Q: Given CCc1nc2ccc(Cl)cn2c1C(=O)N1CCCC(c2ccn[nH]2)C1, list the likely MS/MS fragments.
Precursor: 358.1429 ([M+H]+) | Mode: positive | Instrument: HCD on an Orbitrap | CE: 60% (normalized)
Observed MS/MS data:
above 30% of base peak	130.0054, 179.0372 [C9H8ClN2+], 207.0323 [C10H8ClN2O+]
5-30%	81.0447 [C4H5N2+], 99.0553, 107.0604 [C6H7N2+], 133.0761 [C8H9N2+], 135.0917 [C8H11N2+], 144.0683 [C9H8N2+], 161.0711 [C9H9N2O+], 166.0294, 181.0530 [C9H10ClN2+]
below 5%	67.0542 [C5H7+], 106.0651 [C7H8N+], 121.0761 [C7H9N2+], 178.0978 [C9H12N3O+]
